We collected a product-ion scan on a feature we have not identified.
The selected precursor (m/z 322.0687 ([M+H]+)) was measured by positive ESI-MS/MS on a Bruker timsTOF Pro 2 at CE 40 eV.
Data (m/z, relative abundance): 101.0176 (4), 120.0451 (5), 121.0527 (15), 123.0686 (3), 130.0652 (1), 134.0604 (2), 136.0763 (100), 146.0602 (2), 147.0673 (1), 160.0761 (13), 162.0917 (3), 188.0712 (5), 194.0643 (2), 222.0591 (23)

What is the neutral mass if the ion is [M+H]+? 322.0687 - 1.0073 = 321.0614 Da.
Mass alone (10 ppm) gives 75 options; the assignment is C14H15N3O2S2, error +2.7 ppm, RDBE 9.
Taking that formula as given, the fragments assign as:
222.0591 C11H12NO2S+, loss of C3H4N2S
188.0712 C11H10NO2+, loss of C3H6N2S2
160.0761 C10H10NO+, loss of C4H6N2OS2
136.0763 C8H10NO+, loss of C6H6N2OS2
121.0527 C7H7NO+, loss of C7H9N2OS2
120.0451 C7H6NO+, loss of C7H10N2OS2
101.0176 C3H5N2S+, loss of C11H11NO2S
Answer: C14H15N3O2S2, COc1ccccc1N1CCC(Sc2nnc(C)s2)C1=O
